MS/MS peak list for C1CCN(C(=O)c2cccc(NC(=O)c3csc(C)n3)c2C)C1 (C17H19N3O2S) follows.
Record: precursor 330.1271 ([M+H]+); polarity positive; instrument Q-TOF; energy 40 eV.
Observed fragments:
126.0011 100
98.0062 7
259.0544 5
